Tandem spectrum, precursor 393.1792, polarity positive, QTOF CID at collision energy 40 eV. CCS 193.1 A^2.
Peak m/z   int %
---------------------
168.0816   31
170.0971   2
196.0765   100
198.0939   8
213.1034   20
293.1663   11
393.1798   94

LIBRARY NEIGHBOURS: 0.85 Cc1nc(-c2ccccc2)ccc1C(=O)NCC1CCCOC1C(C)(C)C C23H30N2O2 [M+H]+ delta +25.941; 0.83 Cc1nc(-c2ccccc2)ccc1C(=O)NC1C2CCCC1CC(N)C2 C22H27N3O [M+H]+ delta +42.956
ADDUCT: [M+H]+
NEUTRAL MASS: 392.1712
CANDIDATE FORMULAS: C17H33N2O2PS2 (-0.5 ppm), C21H23F3N2O2 (+1.9 ppm), C13H22F2N8O4 (-3.3 ppm), C14H28F3N2O5P (+8.0 ppm), C13H31ClFN4O4P (-9.2 ppm); 111 CHNOPSFCl formulas within 10 ppm
FORMULA: C21H23F3N2O2
NAME: 2-methyl-6-phenyl-N-[3-(2,2,2-trifluoroethoxy)cyclohexyl]pyridine-3-carboxamide
SMILES: Cc1nc(-c2ccccc2)ccc1C(=O)NC1CCCC(OCC(F)(F)F)C1
